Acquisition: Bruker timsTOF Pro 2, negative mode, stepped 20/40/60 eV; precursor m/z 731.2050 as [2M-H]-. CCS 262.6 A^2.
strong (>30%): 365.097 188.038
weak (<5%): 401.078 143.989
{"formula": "C17H19FN2O4S"}
